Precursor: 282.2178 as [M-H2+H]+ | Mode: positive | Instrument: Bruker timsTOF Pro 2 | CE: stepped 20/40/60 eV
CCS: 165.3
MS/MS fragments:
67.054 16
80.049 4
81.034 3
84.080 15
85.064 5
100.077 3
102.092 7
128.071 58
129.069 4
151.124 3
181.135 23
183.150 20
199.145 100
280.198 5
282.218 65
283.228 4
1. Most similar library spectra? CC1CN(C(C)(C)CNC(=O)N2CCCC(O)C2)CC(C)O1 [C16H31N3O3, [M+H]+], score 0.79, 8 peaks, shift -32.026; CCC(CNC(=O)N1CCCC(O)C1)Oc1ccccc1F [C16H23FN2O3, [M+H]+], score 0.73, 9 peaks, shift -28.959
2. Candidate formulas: C15H29N3O2 (+0.7 ppm), C8H26FN9O (+6.1 ppm), C13H28F3N3 (+9.3 ppm)
3. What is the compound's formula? C15H29N3O2
4. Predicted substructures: alcohol; tertiary amine; urea; piperidine; pyrrolidine
5. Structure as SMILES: CC(C)(CNC(=O)N1CCC(CO)C1)N1CCCCC1
